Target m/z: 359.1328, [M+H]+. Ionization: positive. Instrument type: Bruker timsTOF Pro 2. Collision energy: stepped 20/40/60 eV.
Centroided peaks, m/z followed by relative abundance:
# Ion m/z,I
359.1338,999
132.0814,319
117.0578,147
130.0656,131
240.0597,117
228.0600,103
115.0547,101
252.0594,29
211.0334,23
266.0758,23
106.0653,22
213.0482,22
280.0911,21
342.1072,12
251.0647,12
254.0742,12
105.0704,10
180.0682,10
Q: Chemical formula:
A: C21H18N4S
Q: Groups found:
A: aniline nitrogen, benzene ring, pyridine, pyrrolidine, thiophene, pyrimidine
Q: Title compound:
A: 3-(1-{5-phenylthieno[2,3-d]pyrimidin-4-yl}pyrrolidin-2-yl)pyridine
Q: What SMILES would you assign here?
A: c1(-c2ccccc2)csc2ncnc(N3CCCC3c3cccnc3)c12
